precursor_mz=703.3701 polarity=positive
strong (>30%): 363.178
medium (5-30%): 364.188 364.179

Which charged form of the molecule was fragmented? [2M+Na]+
Neutral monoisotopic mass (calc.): 340.1899
Anyone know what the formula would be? C19H24N4O2
Which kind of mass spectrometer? Bruker timsTOF Pro 2
Which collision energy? 40 eV
Collision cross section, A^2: 272.9
